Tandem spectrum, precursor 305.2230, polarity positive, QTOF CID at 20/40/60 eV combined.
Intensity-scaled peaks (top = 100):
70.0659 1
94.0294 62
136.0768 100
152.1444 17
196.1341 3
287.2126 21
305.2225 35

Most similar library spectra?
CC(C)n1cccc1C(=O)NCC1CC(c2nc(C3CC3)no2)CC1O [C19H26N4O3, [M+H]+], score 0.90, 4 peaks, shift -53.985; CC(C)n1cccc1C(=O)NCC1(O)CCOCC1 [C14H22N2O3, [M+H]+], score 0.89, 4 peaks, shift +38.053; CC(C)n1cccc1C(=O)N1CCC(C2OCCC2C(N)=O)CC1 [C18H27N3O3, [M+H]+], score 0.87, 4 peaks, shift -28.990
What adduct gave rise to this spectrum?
[M+H]+
Uncharged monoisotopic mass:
304.2151
Possible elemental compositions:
C11H28N8S (-0.1 ppm), C15H29FN2O3 (-1.6 ppm), C18H28N2O2 (+2.1 ppm), C11H25FN8O (+7.2 ppm), C13H26F2N6 (-9.8 ppm); 9 CHNOPSFCl formulas within 10 ppm
What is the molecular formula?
C18H28N2O2
Annotate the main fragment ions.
287.2126 C18H27N2O+; 196.1341 C11H18NO2+; 152.1444 C10H18N+; 136.0768 C8H10NO+; 94.0294 C5H4NO+
Functional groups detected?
amide, alcohol, pyrrolidine
Elucidated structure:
OC1CCCCC1C1CCCN1C(=O)c1cccn1C(C)C
Proposed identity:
2-{1-[1-(propan-2-yl)-1H-pyrrole-2-carbonyl]pyrrolidin-2-yl}cyclohexan-1-ol
